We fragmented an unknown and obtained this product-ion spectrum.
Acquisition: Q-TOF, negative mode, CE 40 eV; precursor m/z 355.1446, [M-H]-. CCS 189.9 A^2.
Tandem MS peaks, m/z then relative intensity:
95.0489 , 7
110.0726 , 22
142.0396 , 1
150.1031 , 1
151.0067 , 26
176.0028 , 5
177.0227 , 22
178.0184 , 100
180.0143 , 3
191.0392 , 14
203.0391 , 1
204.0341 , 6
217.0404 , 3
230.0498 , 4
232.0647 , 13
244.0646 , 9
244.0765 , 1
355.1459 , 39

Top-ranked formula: C18H21ClN6
Candidate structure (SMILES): Clc1ccc2c(NC3CCCN(c4cc(C)nn4C)C3)ncnc2c1
What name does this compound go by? 7-chloro-N-[1-(1,3-dimethyl-1H-pyrazol-5-yl)piperidin-3-yl]quinazolin-4-amine
